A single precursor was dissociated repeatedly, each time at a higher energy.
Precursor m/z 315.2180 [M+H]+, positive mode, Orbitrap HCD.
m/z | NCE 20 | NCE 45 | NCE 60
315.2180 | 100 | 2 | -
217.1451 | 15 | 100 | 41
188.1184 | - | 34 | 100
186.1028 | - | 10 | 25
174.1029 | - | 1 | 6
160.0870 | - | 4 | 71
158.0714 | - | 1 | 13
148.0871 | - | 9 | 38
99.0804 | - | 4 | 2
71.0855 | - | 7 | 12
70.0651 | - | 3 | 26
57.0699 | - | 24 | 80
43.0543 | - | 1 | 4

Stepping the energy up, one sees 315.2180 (C18H27N4O+) lose its lead to 188.1184 (C11H14N3+).
FRAGMENTS	217.1451 C12H17N4+; 188.1184 C11H14N3+; 186.1028 C11H12N3+; 160.0870 C9H10N3+; 158.0714 C9H8N3+; 148.0871 C8H10N3+; 71.0855 C5H11+; 70.0651 C4H8N+
FORMULA	C18H26N4O
NAME	1-(3-{3-ETHYL-3H-IMIDAZO[4,5-B]PYRIDIN-2-YL}PYRROLIDIN-1-YL)-3,3-DIMETHYLBUTAN-1-ONE
SMILES	CCn1c(C2CCN(C(=O)CC(C)(C)C)C2)nc2cccnc21
